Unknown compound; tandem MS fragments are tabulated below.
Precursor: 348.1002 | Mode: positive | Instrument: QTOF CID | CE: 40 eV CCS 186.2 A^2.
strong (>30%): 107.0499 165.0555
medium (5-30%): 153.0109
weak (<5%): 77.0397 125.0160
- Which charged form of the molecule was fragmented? [M+H]+
- What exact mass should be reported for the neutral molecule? 347.0924
- Parent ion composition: C18H19ClNO4+
- Determine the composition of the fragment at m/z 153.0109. C8H6ClO+
- What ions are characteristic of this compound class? 107.0499 = hydroxybenzyl, 77.0397 = phenyl
- What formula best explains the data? C18H18ClNO4
- Sum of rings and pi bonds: 10
- SMILES: Cc1ccc(C(=O)N(C)Cc2ccc(OCC(=O)O)cc2)cc1Cl
